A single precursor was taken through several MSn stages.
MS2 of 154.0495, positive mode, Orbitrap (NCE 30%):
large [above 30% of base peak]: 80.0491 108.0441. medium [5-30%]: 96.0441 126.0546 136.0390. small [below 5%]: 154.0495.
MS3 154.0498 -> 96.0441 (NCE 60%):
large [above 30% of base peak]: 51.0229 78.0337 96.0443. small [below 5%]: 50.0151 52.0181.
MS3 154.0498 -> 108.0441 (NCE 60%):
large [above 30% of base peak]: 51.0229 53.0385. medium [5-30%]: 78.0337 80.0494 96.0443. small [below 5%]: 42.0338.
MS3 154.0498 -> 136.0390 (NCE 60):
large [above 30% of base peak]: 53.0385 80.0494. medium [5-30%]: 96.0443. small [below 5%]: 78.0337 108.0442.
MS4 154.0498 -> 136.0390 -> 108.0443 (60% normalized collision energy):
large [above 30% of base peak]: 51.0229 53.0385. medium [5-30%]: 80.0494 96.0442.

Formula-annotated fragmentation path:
C7H8NO3+ -(C2H2O2)-> C5H6NO+
C7H8NO3+ -(CH2O2)-> C6H6NO+
C7H8NO3+ -(H2O)-> C7H6NO2+ -(CO)-> C6H6NO+
Adduct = [M+H]+
Formula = C7H7NO3
Smiles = O=C(O)Cn1ccccc1=O
